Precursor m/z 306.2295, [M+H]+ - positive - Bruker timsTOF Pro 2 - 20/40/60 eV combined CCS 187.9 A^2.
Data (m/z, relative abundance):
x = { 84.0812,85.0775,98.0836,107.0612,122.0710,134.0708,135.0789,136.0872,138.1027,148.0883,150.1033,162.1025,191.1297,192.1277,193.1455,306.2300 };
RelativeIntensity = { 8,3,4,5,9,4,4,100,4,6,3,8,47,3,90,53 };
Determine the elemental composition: C16H27N5O
Elucidated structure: CN1CCN(c2ncc(CNC3CCC(O)CC3)cn2)CC1
